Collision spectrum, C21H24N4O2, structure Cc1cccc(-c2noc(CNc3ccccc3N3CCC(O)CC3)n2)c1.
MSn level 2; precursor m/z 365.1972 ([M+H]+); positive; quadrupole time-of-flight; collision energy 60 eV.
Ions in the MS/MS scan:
{133.077, 999} C8H9N2+
{119.061, 827} C7H7N2+
{161.108, 335} C10H13N2+
{146.084, 274} C9H10N2+
{147.092, 212} C9H11N2+
{131.061, 194} C8H7N2+
{92.050, 189} C6H6N+
Collision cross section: 185.8
